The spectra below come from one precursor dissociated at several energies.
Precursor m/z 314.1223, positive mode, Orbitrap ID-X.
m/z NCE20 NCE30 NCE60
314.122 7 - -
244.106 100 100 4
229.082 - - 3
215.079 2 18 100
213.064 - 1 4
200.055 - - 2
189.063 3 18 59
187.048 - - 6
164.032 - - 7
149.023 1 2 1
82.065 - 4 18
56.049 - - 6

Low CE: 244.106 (C11H13F3N3+) most intense. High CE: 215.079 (C10H10F3N2+) most intense.
Adduct: [M+H]+
Formula: C13H14F3N5O
Name: 1-[(1,3,4-oxadiazol-2-yl)methyl]-4-[5-(trifluoromethyl)pyridin-2-yl]piperazine
Smiles: FC(F)(F)c1ccc(N2CCN(Cc3nnco3)CC2)nc1
